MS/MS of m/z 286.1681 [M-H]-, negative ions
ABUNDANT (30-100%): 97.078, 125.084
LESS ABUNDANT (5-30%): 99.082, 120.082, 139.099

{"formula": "C15H21N5O", "fragments": "139.099 C6H11N4-; 125.084 C5H9N4-; 120.082 C8H10N-", "smiles": "CCc1ccc(NC(=O)Cn2nnnc2C(C)(C)C)cc1", "instrument": "Bruker timsTOF Pro 2", "collision_energy": "40 eV", "ccs": "180.9"}
